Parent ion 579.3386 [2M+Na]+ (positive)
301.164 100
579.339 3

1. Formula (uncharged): C14H22N4O2
2. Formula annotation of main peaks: 301.164 C14H22N4NaO2+
3. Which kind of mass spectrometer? Bruker timsTOF Pro 2
4. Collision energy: stepped 20/40/60 eV
5. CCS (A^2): 244.2
